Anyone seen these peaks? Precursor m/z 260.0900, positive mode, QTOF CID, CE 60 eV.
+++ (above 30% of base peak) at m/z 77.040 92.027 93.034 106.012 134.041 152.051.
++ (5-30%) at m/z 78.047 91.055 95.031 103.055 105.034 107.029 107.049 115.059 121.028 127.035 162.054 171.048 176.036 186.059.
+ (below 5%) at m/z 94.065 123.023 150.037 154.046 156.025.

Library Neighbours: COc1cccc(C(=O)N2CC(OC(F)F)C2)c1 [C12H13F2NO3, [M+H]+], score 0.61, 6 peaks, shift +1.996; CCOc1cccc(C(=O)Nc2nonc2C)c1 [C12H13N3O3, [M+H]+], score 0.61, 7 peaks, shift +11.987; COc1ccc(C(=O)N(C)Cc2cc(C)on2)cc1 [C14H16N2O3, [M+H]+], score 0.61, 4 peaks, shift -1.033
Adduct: [M+H]+
Candidate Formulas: C5H12F3N7S (+0.1 ppm), C7H10FN7O3 (-0.7 ppm), C12H12F3NO2 (+2.7 ppm), C10H17N3OS2 (+5.5 ppm), C7H15F2N3O3S (+9.7 ppm); 24 CHNOPSFCl formulas within 10 ppm
Formula: C12H12F3NO2
Precursor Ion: C12H13F3NO2+
Fragments: 162.054 C9H8NO2+; 154.046 C8H6F2N+; 121.028 C7H5O2+; 107.049 C7H7O+; 106.012 C3H2F2NO+; 103.055 C8H7+; 94.065 C6H8N+
Rdbe: 6
Smiles: C=CCOc1ccc(C(=O)NCC(F)(F)F)cc1
